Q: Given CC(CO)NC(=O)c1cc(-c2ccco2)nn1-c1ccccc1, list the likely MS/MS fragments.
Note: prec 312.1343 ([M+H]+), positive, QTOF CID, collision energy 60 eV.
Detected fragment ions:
77.039;17 = C6H5+, 89.039;16, 106.029;33, 116.050;18, 127.055;60, 128.056;46, 153.058;13, 154.066;72, 155.063;45 = C10H7N2+, 179.061;100 = C12H7N2+, 181.076;15 = C12H9N2+, 237.066;15 = C14H9N2O2+
